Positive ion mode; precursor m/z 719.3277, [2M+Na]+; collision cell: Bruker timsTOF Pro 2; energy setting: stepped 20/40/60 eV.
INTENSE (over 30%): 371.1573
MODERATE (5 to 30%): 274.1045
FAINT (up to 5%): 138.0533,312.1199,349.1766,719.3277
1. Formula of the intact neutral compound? C18H24N2O5
2. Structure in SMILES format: CCOc1ccccc1C(CC(=O)N1CCCC1C(=O)O)NC(C)=O
3. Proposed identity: 1-[3-acetamido-3-(2-ethoxyphenyl)propanoyl]pyrrolidine-2-carboxylic acid
